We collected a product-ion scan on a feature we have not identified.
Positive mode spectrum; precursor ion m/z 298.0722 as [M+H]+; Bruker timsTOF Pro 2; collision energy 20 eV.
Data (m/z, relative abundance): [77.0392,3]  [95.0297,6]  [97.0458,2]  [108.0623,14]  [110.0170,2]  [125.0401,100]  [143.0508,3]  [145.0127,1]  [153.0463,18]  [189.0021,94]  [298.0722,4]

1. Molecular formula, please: C11H14F3NO3S
2. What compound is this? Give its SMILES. CCN(CC(F)F)S(=O)(=O)c1ccc(F)c(OC)c1
